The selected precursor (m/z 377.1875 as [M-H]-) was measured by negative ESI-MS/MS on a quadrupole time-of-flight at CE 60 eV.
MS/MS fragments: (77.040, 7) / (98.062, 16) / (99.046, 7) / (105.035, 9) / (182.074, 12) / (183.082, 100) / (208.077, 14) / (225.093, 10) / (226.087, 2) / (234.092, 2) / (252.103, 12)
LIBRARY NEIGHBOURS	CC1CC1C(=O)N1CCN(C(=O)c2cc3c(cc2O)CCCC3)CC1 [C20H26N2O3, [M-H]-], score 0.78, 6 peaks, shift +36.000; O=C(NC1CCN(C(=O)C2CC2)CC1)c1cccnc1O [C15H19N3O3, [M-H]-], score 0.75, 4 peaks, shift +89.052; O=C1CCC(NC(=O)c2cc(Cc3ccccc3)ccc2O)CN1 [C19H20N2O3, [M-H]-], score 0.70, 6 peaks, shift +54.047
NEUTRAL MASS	378.1943
CANDIDATE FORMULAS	C23H26N2O3 (+1.1 ppm), C10H28F2N8O3S (-6.7 ppm), C17H31ClN2O5 (+6.9 ppm), C19H30N4S2 (+9.5 ppm); 63 CHNOPSFCl formulas within 10 ppm
FORMULA	C23H26N2O3
FRAGMENTS	252.103 C16H14NO2-, 208.077 C14H10NO-, 183.082 C13H11O-, 182.074 C13H10O-, 98.062 C5H8NO-
SMILES	CC1CC1C(=O)N1CCN(C(=O)c2cc(Cc3ccccc3)ccc2O)CC1
NAME	4-benzyl-2-[4-(2-methylcyclopropanecarbonyl)piperazine-1-carbonyl]phenol
